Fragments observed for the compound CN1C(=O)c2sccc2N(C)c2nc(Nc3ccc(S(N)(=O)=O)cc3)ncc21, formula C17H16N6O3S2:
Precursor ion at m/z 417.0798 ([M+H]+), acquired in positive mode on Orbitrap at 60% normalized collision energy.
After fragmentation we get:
220.0540 | 100%; 205.0304 | 12%; 206.0382 | 11% C9H8N3OS+; 140.0162 | 9% C6H6NOS+; 279.0702 | 8% C15H11N4S+; 210.0333 | 7%; 232.0290 | 6% C9H6N5OS+; 310.0891 | 5% C16H14N4OS+; 309.0810 | 5% C16H13N4OS+; 119.0852 | 4%; 219.0337 | 4% C9H7N4OS+; 294.0574 | 4%; 321.0685 | 4% C16H11N5OS+; 295.0651 | 4%; 193.0429 | 4%; 218.0387 | 4% C10H8N3OS+; 66.0334 | 3%; 120.0886 | 3%; 401.0489 | 3% C16H13N6O3S2+; 390.0697 | 3% C16H16N5O3S2+
